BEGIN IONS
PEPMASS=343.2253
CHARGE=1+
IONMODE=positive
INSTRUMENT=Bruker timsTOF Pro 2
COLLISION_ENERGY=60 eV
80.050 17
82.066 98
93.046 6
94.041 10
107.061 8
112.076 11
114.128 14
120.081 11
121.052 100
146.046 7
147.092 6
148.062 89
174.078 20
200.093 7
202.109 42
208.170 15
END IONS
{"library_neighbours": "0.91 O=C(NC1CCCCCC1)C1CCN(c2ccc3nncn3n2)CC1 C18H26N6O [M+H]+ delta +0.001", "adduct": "[M+H]+", "neutral_mass": "342.2168", "formula": "C18H26N6O", "fragments": "148.062 C6H6N5+, 121.052 C5H5N4+, 82.066 C5H8N+", "groups": "amide, piperidine, long alkyl chain", "name": "1-(1-{[1,2,4]triazolo[4,3-b]pyridazin-6-yl}piperidine-4-carbonyl)azocane", "smiles": "O=C(C1CCN(c2ccc3nncn3n2)CC1)N1CCCCCCC1"}
